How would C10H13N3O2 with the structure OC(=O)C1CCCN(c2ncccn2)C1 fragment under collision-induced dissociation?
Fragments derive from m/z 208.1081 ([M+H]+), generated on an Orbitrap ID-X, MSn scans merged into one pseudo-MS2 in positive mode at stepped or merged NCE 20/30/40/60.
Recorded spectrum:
- below 5%: 42.034 52.018 54.034 55.054 67.029 80.037 122.071 133.063
- 5-30%: 53.013 79.029 81.045 94.040 106.040 107.060 190.097 208.108
- above 30% of base peak: 97.040 108.056 134.071 162.103
